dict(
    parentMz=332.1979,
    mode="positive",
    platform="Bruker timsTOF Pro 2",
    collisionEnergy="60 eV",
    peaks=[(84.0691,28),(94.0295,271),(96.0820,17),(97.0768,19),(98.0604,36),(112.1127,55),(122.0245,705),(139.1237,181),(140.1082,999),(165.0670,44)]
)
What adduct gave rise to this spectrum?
[M+H]+
Formula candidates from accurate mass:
C16H30NO4P (-1.9 ppm), C18H25N3O3 (+3.1 ppm), C16H22FN7 (-4.4 ppm), C15H29N3O3S (-7.1 ppm); 24 CHNOPSFCl formulas within 10 ppm
What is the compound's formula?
C18H25N3O3
Which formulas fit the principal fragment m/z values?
165.0670 C8H9N2O2+; 140.1082 C8H14NO+; 139.1237 C8H15N2+; 122.0245 C6H4NO2+; 112.1127 C7H14N+; 98.0604 C5H8NO+; 94.0295 C5H4NO+
Proposed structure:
O=C(NCCN1CCCCCC1=O)c1ccc(OCC2CC2)nc1
